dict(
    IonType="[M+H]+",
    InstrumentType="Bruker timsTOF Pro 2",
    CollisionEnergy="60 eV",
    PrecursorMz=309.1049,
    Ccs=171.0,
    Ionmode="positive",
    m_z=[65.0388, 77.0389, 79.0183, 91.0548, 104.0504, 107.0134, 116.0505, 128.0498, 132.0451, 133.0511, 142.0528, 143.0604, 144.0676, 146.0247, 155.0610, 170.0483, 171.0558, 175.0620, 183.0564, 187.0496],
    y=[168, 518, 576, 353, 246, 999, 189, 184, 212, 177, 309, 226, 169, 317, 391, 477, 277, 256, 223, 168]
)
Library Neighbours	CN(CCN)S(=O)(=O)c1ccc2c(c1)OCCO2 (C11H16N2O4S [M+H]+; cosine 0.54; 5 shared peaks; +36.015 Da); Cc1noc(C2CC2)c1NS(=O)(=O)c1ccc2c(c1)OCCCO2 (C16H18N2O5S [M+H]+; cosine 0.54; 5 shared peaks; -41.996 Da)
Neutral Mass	308.0972
Candidate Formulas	C16H18FO3P (-0.4 ppm), C15H14F2N2O3 (+1.2 ppm), C19H17O2P (+3.3 ppm), C10H15ClF2N6O (+4.0 ppm), C11H21N2O4PS (+5.4 ppm); 56 CHNOPSFCl formulas within 10 ppm
Formula	C15H14F2N2O3
Diagnostic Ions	77.0389 = phenyl
Groups	benzene ring
Name	2-(2,2-difluoroethyl)-6-(3,4-dihydro-2H-1,5-benzodioxepin-7-yl)-2,3-dihydropyridazin-3-one
Smiles	O=c1ccc(-c2ccc3c(c2)OCCCO3)nn1CC(F)F
